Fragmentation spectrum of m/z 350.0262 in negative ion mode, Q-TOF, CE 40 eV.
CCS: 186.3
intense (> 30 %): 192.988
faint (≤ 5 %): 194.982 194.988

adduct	[M-H]-
neutral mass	351.0332
formula	C16H14ClNO4S
precursor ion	C16H13ClNO4S-
fragments	192.988 C10H6ClS-
groups	carboxylic acid, amide, benzene ring, morpholine, thiophene, aryl chloride
smiles	O=C(O)C1CN(C(=O)c2ccc(-c3cccc(Cl)c3)s2)CCO1
